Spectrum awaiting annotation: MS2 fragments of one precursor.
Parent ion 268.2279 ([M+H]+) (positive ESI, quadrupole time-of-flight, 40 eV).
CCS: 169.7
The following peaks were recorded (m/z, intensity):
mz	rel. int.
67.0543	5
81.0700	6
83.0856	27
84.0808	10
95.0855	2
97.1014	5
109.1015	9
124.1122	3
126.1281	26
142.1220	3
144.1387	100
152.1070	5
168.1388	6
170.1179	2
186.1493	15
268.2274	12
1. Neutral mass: 267.2198
2. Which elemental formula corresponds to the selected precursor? C16H30NO2+
3. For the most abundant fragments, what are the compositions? 186.1493 C10H20NO2+; 168.1388 C10H18NO+; 144.1387 C8H18NO+; 126.1281 C8H16N+; 109.1015 C8H13+; 84.0808 C5H10N+; 83.0856 C6H11+; 81.0700 C6H9+
4. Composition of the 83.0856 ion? C6H11+
5. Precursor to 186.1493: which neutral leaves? C6H10
6. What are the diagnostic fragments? 84.0808 = tetrahydropyridinium (piperidine type)
7. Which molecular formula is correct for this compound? C16H29NO2
8. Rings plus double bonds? 3
9. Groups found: amide; alcohol; piperidine
10. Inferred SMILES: CC1(CC(=O)N2CCC(CCCO)CC2)CCCC1
